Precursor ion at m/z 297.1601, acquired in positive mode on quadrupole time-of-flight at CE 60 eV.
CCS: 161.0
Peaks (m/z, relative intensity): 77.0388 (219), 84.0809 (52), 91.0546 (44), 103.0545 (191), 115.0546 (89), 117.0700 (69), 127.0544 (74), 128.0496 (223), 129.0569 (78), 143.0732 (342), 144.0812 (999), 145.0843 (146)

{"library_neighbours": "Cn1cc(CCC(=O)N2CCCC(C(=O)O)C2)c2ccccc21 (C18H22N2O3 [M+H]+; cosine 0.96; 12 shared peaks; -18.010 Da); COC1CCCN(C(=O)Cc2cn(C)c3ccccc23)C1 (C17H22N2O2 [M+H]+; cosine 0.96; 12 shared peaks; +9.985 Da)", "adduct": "[M+H-NH3]+", "neutral_mass": "313.1790", "formula": "C18H23N3O2", "rdbe": "9", "groups": "amide; benzene ring; indole; piperidine", "name": "1-[3-(1-methyl-1H-indol-3-yl)propanoyl]piperidine-2-carboxamide", "smiles": "Cn1cc(CCC(=O)N2CCCCC2C(N)=O)c2ccccc21"}
